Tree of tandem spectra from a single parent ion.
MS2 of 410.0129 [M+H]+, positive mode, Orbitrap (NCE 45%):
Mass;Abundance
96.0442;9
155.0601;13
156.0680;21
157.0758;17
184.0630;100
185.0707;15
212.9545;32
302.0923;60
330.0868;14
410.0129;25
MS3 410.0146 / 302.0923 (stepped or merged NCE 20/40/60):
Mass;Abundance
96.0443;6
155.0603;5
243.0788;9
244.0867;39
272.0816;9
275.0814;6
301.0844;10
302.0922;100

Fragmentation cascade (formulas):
C19H13BrN3O3+, minus CHBrO gives C18H12N3O2+
- Formula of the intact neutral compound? C19H12BrN3O3
- Inferred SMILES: Brc1cc2c(cc1C=Nc1c(-c3ccco3)nc3ccccn13)OCO2
- Library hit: N-[(6-bromo-1,3-benzodioxol-5-yl)methylene]-N-[2-(2-furyl)imidazo[1,2-a]pyridin-3-yl]amine
